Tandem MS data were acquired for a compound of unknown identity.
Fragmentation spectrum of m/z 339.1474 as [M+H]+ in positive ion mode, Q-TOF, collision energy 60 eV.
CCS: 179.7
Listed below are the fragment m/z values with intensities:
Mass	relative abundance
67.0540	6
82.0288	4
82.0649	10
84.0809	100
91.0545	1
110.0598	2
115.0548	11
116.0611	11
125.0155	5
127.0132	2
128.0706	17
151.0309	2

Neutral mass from [M+H]+: 339.1474 - 1.0073 = 338.1401 Da.
52 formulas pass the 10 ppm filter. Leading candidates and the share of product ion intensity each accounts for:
C17H23ClN2O3 +1.2 ppm, 100%
C16H23N2O4P +1.7 ppm, 100%
C15H19FN4O4 +3.2 ppm, 100%
Fragment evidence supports C17H23ClN2O3 and C16H23N2O4P equally; accepted formula C17H23ClN2O3 at +1.2 ppm with RDBE 7.
The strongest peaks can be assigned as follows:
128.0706 C6H10NO2+, loss of C11H14ClNO
125.0155 C7H6Cl+, loss of C10H18N2O3; chlorobenzyl
116.0611 C9H8+, loss of C8H16ClN2O3
115.0548 C9H7+, loss of C8H17ClN2O3
84.0809 C5H10N+, loss of C12H14ClNO3; tetrahydropyridinium (piperidine type)
82.0649 C5H8N+, loss of C12H16ClNO3
67.0540 C5H7+, loss of C12H17ClN2O3
Product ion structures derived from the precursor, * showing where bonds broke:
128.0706 *OC1CCCN(C(*)=O)C1
125.0155 *C(*)c1cccc(Cl)c1
116.0611 *c1cccc(C2CC2*)c1
115.0548 *c1cccc(C2CC2*)c1
Formula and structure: C17H23ClN2O3; O=C(NC1CC1c1cccc(Cl)c1)N1CCCC(OCCO)C1
